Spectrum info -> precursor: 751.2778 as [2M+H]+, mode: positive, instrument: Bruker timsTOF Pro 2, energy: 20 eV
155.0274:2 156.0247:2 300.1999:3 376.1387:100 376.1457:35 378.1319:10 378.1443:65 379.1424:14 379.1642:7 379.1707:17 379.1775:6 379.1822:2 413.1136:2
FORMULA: C19H22ClN3O3
GROUPS: amide; methoxy; tertiary amine; benzene ring; aryl chloride
SMILES: O(C)c1ccc(CN(C)CC(=O)Nc2ccc(NC(C)=O)cc2)cc1Cl
